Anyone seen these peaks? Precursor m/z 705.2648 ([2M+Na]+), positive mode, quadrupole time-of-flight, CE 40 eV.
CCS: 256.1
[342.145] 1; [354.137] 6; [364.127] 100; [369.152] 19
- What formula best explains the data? C18H19N3O4
